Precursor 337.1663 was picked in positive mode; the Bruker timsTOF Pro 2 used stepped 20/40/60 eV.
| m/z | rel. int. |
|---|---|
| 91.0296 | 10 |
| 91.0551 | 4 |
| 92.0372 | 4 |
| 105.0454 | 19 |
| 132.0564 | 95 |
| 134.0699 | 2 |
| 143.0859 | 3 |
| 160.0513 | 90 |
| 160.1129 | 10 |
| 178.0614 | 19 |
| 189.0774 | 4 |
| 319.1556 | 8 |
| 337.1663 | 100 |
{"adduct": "[M+H]+", "formula": "C19H20N4O2", "smiles": "Cc1nc2c(C(=O)N3CCC(CO)(c4ccccc4)C3)ccnc2[nH]1"}
